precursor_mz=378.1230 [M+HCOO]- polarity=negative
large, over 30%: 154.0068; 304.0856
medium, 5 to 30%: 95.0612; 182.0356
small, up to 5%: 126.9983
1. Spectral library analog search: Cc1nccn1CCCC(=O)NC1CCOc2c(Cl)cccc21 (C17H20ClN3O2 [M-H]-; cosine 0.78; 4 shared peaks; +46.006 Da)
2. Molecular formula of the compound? C17H20ClN3O2
3. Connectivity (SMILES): Cc1c(CCC(=O)NC2CCOc3c(Cl)cccc32)cnn1C
4. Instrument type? Bruker timsTOF Pro 2
5. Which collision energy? 40 eV
6. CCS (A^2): 187.6
